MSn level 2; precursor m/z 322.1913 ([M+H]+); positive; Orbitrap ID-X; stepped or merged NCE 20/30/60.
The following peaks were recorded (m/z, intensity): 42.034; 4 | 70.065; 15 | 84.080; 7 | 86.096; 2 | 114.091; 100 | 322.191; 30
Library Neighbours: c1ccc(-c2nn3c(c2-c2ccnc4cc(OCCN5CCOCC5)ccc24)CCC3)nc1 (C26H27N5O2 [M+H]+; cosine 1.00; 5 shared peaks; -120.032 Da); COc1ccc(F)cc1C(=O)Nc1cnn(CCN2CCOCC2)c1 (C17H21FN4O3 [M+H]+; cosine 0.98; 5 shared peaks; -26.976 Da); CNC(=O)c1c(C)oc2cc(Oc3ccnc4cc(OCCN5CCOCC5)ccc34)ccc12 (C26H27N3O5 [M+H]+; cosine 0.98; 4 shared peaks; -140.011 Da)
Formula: C20H23N3O
Smiles: c1ccc(Cc2nc3ccccc3n2CCN2CCOCC2)cc1
